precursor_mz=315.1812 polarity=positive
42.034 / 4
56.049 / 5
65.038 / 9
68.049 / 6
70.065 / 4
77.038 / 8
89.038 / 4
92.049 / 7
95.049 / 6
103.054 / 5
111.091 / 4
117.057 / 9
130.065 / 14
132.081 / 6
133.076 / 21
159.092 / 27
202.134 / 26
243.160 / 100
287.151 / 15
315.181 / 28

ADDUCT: [M+H]+
FORMULA: C17H22N4O2
SMILES: C(=O)(OCC)N1CCN(c2cc(C)nn2-c2ccccc2)CC1
INSTRUMENT: Orbitrap ID-X, MSn scans merged into one pseudo-MS2
COLLISION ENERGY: stepped or merged NCE 20/40/45/60
